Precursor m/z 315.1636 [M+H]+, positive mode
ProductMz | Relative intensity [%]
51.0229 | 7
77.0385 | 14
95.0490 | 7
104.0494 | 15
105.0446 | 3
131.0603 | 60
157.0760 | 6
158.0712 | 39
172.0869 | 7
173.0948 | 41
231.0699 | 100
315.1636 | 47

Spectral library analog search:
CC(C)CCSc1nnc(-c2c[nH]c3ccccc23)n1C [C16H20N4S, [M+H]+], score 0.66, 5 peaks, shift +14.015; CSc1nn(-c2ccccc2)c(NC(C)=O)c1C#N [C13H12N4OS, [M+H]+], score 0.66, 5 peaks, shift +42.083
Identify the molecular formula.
C17H22N4S
Molecular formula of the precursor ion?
C17H23N4S+
Product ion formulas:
231.0699 C11H11N4S+; 77.0385 C6H5+
Which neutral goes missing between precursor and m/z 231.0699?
C6H12
What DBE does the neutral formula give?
9
Elucidated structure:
CCCCCCSc1nnc2c(n1)[nH]c1ccc(CC)cc12
Which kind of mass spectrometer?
Orbitrap ID-X, MSn scans merged into one pseudo-MS2
CE:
stepped or merged NCE 20/40/45/60
